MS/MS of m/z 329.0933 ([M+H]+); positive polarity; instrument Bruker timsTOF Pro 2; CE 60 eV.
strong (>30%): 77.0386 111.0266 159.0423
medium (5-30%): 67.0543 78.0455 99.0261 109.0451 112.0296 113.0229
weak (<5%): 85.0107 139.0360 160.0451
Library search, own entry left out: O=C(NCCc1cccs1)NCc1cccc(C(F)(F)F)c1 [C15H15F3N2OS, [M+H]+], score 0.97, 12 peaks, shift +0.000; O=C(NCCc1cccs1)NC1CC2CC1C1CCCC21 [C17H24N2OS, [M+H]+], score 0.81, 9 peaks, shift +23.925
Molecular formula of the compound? C15H15F3N2OS
Annotated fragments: 159.0423 C8H6F3+; 111.0266 C6H7S+; 109.0451 C7H6F+; 99.0261 C5H7S+; 77.0386 C6H5+
Structure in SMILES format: O=C(NCCc1cccs1)NCc1ccc(C(F)(F)F)cc1
